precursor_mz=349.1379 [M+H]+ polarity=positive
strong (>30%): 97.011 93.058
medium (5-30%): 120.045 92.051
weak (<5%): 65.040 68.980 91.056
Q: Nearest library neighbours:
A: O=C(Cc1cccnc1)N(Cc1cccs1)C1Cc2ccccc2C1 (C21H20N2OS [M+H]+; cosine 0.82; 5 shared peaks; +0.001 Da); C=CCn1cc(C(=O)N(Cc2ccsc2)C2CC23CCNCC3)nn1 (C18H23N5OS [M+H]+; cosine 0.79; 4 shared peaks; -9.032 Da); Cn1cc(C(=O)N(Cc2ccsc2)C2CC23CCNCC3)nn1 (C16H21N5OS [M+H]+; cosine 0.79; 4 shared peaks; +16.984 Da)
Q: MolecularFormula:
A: C21H20N2OS
Q: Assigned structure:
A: O=C(Cc1ccncc1)N(Cc1cccs1)C1Cc2ccccc2C1
Q: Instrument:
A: Bruker timsTOF Pro 2
Q: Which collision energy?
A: 60 eV
Q: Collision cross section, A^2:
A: 189.5
